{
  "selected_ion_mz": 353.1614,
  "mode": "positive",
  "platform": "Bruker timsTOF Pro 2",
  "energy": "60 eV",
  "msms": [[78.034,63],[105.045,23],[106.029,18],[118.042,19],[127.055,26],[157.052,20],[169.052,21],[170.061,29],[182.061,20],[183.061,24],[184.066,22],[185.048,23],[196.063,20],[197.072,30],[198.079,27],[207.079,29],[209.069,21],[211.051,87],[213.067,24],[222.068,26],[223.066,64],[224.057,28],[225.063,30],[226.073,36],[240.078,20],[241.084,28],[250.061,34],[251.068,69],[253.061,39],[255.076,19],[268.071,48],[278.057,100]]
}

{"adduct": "[M+H]+", "formula": "C19H20N4O3", "smiles": "COc1ccccc1-c1cc(C(=O)N2CCC(N)C2)c2c(C)noc2n1"}
